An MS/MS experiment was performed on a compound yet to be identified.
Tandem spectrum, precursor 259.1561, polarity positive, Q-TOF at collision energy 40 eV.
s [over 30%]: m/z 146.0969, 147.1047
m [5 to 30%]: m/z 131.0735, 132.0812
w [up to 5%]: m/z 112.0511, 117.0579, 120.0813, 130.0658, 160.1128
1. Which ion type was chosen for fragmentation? [M+H]+
2. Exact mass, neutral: 258.1481
3. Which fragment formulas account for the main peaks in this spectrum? 147.1047 C10H13N+; 146.0969 C10H12N+; 132.0812 C9H10N+; 131.0735 C9H9N+; 130.0658 C9H8N+; 120.0813 C8H10N+
4. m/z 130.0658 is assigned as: C9H8N+
5. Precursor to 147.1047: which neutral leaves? C4H6N3O
6. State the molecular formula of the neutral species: C14H18N4O
7. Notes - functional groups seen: aniline nitrogen, benzene ring
8. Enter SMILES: Cc1ccc2c(c1)CCCN2Cc1nn(C)c(=O)[nH]1
